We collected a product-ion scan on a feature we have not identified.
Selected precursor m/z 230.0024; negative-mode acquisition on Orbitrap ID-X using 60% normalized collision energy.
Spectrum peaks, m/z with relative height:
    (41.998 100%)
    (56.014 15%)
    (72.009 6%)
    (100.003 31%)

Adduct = [M-H]-
Formula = C9H7ClFNO3
Smiles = O=C(O)CNC(=O)c1c(F)cccc1Cl
Name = 2-[(2-chloro-6-fluorophenyl)formamido]acetic acid
